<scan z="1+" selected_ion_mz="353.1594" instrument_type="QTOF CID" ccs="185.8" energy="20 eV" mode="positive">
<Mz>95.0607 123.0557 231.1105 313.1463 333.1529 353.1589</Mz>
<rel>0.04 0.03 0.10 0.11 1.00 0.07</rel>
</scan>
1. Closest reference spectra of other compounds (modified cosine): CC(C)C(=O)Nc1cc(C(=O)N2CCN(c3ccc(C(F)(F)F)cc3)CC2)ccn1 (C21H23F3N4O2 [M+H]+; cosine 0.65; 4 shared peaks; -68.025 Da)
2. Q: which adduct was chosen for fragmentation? [M+H]+
3. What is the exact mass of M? 352.1511
4. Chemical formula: C17H19F3N4O
5. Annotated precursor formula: C17H20F3N4O+
6. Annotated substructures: amide, aniline nitrogen, benzene ring, piperazine, pyrazole, trifluoromethyl
7. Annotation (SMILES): Cc1cc(CC(=O)N2CCN(c3ccc(C(F)(F)F)cc3)CC2)n[nH]1
